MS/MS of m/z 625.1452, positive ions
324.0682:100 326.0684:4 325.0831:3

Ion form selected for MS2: [2M+Na]+
Neutral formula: C13H16FNO4S
MS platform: Bruker timsTOF Pro 2
Collision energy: 20 eV
CCS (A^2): 240.4
